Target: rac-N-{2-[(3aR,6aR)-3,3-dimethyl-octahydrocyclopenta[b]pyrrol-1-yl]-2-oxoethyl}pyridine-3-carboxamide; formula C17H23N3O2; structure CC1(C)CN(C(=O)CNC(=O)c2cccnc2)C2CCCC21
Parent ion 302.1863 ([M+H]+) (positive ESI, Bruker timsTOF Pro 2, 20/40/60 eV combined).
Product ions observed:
strong (>30%): 140.1441 [C9H18N+] 135.0558 [C7H7N2O+] 302.1869 [C17H24N3O2+] 106.0292 [C6H4NO+]
medium (5-30%): 78.0347 [C5H4N+] 163.0509 [C8H7N2O2+] 284.1766 [C17H22N3O+] 152.1441 [C10H18N+] 79.0420 [C5H5N+] 107.0609 [C6H7N2+]
weak (<5%): 80.0502 [C5H6N+] 108.0451 [C6H6NO+] 117.0452 [C7H5N2+] 138.1283 [C9H16N+] 81.0709 [C6H9+] 180.1390 [C11H18NO+] 123.1174 [C9H15+]
CCS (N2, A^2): 186.1
